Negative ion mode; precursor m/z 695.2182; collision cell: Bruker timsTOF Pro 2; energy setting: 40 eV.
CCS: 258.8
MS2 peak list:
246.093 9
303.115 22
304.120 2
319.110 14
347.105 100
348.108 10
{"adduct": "[2M-H]-", "neutral_mass": "348.1121", "precursor_ion": "C34H33F2N4O10-", "fragments": "347.105 C17H16FN2O5-, 319.110 C16H16FN2O4-, 303.115 C16H16FN2O3-, 246.093 C14H13FNO2-", "formula": "C17H17FN2O5", "rdbe": "10", "groups": "carboxylic acid; amide; benzene ring; piperidine; furan; aryl fluoride", "smiles": "CNC(=O)C1CCC(C(=O)O)N(C(=O)c2coc3ccc(F)cc23)C1", "name": "(2S,5S)-1-(5-fluoro-1-benzofuran-3-carbonyl)-5-(methylcarbamoyl)piperidine-2-carboxylic acid"}
